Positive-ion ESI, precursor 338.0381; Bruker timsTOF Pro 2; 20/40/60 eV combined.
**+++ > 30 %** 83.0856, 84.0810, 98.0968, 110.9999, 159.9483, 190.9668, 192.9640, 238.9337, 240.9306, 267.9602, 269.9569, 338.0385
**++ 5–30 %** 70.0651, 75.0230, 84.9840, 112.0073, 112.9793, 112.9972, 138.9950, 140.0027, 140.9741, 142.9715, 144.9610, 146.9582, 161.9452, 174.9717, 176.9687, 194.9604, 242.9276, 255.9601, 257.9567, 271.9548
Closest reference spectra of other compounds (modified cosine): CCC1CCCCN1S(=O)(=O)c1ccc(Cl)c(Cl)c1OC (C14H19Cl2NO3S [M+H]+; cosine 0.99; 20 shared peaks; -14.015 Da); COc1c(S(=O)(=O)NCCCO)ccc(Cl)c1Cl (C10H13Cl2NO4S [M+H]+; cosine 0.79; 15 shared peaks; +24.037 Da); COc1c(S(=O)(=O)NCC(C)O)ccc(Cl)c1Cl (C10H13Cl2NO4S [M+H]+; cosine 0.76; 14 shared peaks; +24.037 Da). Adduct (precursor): [M+H]+. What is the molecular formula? C13H17Cl2NO3S. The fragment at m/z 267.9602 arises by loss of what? C5H10. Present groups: methoxy; sulfonamide; benzene ring; piperidine; aryl chloride. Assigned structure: c1(S(=O)(=O)N2CCCCC2C)ccc(Cl)c(Cl)c1OC.
